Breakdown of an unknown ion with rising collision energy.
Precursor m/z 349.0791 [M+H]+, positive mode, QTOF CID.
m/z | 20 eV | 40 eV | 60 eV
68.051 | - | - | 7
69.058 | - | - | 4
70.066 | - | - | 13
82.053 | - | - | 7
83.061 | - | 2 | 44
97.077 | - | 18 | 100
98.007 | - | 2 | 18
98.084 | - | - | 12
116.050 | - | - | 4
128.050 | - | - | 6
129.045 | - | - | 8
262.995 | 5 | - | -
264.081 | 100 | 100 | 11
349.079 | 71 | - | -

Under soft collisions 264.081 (C12H14N3O2S+) leads; under hard collisions 97.077 (C5H9N2+) leads.
Which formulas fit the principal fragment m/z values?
264.081 C12H14N3O2S+; 98.007 C4H4NS+; 97.077 C5H9N2+; 83.061 C4H7N2+; 70.066 C4H8N+
Anyone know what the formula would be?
C15H16N4O2S2
SMILES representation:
N#Cc1ccccc1S(=O)(=O)N1CCN(Cc2nccs2)CC1
